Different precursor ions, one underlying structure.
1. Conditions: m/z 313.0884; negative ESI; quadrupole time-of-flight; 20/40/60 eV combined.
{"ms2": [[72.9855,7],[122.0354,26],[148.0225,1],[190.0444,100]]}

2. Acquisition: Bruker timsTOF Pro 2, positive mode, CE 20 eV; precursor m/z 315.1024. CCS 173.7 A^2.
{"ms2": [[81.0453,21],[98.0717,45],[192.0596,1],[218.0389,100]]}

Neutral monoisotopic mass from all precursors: 314.0957 from 313.0884 as [M-H]-; 314.0951 from 315.1024 as [M+H]+.
{"formula": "C14H14N6OS", "fragments": "from the [M-H]- precursor, 190.0444 C9H8N3S-; 122.0354 C5H4N3O-", "smiles": "c1(NC(=O)NCc2cc[nH]n2)nnc(Cc2ccccc2)s1", "name": "1-(5-benzyl-1,3,4-thiadiazol-2-yl)-3-[(1H-pyrazol-3-yl)methyl]urea"}
